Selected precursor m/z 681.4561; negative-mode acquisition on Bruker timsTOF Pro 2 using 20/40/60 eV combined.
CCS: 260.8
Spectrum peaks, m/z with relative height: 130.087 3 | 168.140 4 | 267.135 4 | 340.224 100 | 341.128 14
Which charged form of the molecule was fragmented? [2M-H]-. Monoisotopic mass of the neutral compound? 341.2315. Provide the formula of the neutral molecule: C17H31N3O4. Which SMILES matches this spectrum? CCN(CC)C(=O)N1CCCC(C(=O)NC(C(=O)O)C(C)(C)C)C1.
